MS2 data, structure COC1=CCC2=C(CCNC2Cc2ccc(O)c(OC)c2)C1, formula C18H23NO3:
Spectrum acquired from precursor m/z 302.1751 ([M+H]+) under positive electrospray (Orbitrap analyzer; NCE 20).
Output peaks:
peak_mz|height|Annotation
135.0800|325|C9H11O+
137.0593|205|C8H9O2+
149.0957|183|C10H13O+
151.0749|861|C9H11O2+
161.0956|330|C11H13O+
164.1066|507|C10H14NO+
225.1270|149|C16H17O+
253.1216|354|C17H17O2+
273.1481|909|C17H21O3+
285.1482|1000|C18H21O3+
302.1746|723|C18H24NO3+
